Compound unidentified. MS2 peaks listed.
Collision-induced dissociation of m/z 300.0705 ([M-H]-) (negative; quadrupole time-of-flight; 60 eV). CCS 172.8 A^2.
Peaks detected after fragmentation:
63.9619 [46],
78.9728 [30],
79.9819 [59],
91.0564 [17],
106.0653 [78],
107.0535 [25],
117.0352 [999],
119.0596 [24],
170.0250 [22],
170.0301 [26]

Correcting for [M-H]-, the parent compound comes out at 300.0705 + 1.0073 = 301.0778 Da.
Candidate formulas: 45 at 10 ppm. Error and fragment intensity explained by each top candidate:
C7H17FN5O3PS +1.3 ppm, 100%
C16H15NO3S +1.7 ppm, 100%
C10H16N5O2PS +5.1 ppm, 100%
C9H12FN7O2S +6.8 ppm, 100%
Equal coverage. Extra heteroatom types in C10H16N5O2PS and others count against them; C16H15NO3S stands (+1.7 ppm, RDBE 10).
Can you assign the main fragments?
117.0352 C8H5O-, loss of C8H9NO2S
79.9819 H2NO2S-, loss of C16H12O
63.9619 O2S-, loss of C16H14NO
Cleaved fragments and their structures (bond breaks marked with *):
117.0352 *c1cc2ccccc2o1
79.9819 *NS(*)(=O)=O
The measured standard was N-[(1-benzofuran-2-yl)methyl]-4-methylbenzene-1-sulfonamide (C16H15NO3S), SMILES c1cc(C)ccc1S(=O)(=O)NCc1cc2ccccc2o1.
